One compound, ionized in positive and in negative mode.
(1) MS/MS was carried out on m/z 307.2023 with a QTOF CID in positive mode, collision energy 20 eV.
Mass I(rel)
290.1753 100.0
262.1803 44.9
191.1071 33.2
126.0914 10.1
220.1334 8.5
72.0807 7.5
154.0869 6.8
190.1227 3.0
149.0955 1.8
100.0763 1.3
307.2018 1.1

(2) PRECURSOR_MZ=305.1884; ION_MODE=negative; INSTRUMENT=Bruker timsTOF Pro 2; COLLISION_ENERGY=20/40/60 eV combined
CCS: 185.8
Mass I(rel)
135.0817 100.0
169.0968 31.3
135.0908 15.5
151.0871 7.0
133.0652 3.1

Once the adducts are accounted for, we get 306.1950 from 307.2023 as [M+H]+; 306.1957 from 305.1884 as [M-H]-.
What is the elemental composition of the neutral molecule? C17H26N2O3
Assigned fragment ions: from the [M-H]- precursor, 169.0968 C8H13N2O2-; 151.0871 C8H11N2O-; 135.0908 C8H11N2-; 135.0817 C9H11O-; 133.0652 C9H9O-
Tentative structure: Cc1cc(C)c(C)c(OCCC(=O)NCC(C)(C)C(N)=O)c1
